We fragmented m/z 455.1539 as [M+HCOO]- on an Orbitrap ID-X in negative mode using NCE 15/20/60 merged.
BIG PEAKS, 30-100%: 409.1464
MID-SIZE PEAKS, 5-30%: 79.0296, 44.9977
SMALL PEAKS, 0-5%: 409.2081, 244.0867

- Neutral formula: C22H20F2N4O2
- Give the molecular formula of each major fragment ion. 409.1464 C22H19F2N4O2-; 79.0296 C4H3N2-
- Which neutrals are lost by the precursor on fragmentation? CH2O2 (formic acid from the adduct) to 409.1464
- Proposed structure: c1cc(F)c(C)cc1CNC(=O)c1cc(C(=O)NCc2ccc(F)c(C)c2)ncn1
